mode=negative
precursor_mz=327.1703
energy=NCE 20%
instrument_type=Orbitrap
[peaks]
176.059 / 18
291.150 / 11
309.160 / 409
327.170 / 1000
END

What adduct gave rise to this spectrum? [M-H]-
Monoisotopic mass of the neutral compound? 328.1787
Neutral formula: C19H24N2O3
Calc. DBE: 9
Molecule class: Benzene and substituted derivatives / Benzoic acids and derivatives
What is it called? labetalol
Connectivity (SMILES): CC(CCc1ccccc1)NCC(O)c1ccc(O)c(C(N)=O)c1
